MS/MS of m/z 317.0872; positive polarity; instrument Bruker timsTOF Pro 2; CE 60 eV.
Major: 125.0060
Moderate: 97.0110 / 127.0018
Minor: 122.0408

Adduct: [M+H]+
Formula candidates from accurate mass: C7H15ClF2N8S (+0.7 ppm), C13H16O9 (+1.6 ppm), C15H13FN4OS (+1.6 ppm), C8H21N4O3PS2 (+2.1 ppm), C10H13F5N4S (+5.7 ppm); 66 CHNOPSFCl formulas within 10 ppm
What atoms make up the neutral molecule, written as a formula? C15H13FN4OS
Key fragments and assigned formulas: 125.0060 C6H5OS+, 97.0110 C5H5S+
SMILES: Cc1ccsc1C(=O)NCc1nc(-c2ccc(F)cc2)n[nH]1
